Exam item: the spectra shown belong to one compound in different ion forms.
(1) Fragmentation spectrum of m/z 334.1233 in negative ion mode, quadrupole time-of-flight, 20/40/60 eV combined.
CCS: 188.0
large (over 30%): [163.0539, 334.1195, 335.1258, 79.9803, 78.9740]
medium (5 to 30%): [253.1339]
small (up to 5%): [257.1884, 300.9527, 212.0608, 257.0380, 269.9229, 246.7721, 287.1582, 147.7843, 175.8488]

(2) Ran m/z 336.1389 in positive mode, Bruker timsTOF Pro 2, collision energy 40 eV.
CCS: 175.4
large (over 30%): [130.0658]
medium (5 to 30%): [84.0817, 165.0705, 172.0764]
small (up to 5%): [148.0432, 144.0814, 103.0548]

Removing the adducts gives 335.1306 from 334.1233 as [M-H]-; 335.1316 from 336.1389 as [M+H]+.
Neutral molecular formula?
C16H21N3O3S
For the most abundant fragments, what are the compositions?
from the [M+H]+ precursor, 172.0764 C11H10NO+, 148.0432 C5H10NO2S+, 144.0814 C10H10N+, 130.0658 C9H8N+, 84.0817 C5H10N+
Structural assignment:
NS(=O)(=O)C1CCCN(C(=O)CCc2ccc3[nH]ccc3c2)C1
